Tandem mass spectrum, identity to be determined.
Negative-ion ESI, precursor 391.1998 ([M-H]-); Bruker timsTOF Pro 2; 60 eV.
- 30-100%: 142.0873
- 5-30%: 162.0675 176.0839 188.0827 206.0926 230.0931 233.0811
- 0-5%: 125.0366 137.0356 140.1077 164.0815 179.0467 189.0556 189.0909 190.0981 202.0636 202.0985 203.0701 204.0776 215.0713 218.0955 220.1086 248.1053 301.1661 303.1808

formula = C19H28N4O5
smiles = Cc1nc(N2CCOCC2)[nH]c(=O)c1CCC(=O)NC1(C(=O)O)CCCCC1
